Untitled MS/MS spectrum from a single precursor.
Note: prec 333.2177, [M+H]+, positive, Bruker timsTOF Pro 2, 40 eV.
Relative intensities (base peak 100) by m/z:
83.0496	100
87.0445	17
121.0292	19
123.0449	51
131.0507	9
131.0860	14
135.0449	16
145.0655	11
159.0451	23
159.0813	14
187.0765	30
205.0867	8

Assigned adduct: [M+H]+. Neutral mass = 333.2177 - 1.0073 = 332.2104 Da.
Mass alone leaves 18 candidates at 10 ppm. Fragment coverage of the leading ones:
C12H28N8OS -0.8 ppm, 80%
C19H28N2O3 +1.3 ppm, 100%
C14H29ClN6O +3.9 ppm, 80%
C12H25FN8O2 +5.9 ppm, 59%
Fragment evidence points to C19H28N2O3; deviation +1.3 ppm, 7 rings plus double bonds.
Fragment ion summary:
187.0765 C12H11O2+, loss of C7H18N2O
159.0451 C10H7O2+, loss of C9H22N2O
123.0449 C7H7O2+, loss of C12H22N2O
121.0292 C7H5O2+, loss of C12H24N2O
83.0496 C5H7O+, loss of C14H22N2O2
Annotated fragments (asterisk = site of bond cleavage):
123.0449 *Oc1ccccc1C(*)=O
121.0292 *Oc1ccccc1C(*)=O
83.0496 *CC1CCCO1
Identity: methyl[(1-{2-[(oxolan-2-yl)methoxy]benzoyl}piperidin-3-yl)methyl]amine, C19H28N2O3, structure CNCC1CCCN(C(=O)c2ccccc2OCC2CCCO2)C1.
